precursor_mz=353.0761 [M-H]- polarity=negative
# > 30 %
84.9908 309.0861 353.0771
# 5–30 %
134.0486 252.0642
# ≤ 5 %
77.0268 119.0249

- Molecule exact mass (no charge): 354.0827
- Deduce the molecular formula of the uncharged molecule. C16H13F3N2O4
- Assign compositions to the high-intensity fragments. 309.0861 C15H12F3N2O2-; 134.0486 C7H6N2O-; 84.9908 CF3O-
- Neutral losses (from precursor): CO2 (carbon dioxide) to 309.0861
- Functional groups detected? carboxylic acid; amide; benzene ring; pyridine; trifluoromethyl
- SMILES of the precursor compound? CN(Cc1ccccc1OC(F)(F)F)C(=O)c1ccc(C(=O)O)nc1
- Instrument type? Bruker timsTOF Pro 2
- Which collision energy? 20/40/60 eV combined
- CCS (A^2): 184.7
